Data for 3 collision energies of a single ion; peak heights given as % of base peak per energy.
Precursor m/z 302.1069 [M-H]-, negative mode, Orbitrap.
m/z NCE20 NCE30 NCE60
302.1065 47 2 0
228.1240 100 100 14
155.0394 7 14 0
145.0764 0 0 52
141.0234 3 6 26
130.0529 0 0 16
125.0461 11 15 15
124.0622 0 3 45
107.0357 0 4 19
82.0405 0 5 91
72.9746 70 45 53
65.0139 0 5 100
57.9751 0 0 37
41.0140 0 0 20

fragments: 155.0394 C5H7N4S-, 141.0234 C4H5N4S-, 107.0357 C4H3N4-, 72.9746 C2HOS-, 57.9751 CNS-
formula: C14H17N5OS
smiles: CC(NC(=O)CSc1nc(N)cc(N)n1)c1ccccc1
